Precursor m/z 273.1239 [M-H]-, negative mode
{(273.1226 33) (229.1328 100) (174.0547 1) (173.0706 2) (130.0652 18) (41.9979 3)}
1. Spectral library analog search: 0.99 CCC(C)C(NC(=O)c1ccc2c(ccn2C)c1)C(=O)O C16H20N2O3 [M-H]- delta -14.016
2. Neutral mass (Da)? 274.1317
3. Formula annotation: C15H18N2O3
4. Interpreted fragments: 229.1328 C14H17N2O-, 130.0652 C9H8N-, 41.9979 CNO-
5. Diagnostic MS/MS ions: 41.9979 = cyanate
6. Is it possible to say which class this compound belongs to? Carboxylic acids and derivatives
7. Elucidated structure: CC(C)C(NC(=O)c1ccc2c(ccn2C)c1)C(=O)O
8. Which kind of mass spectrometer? Orbitrap ID-X
9. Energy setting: NCE 30%
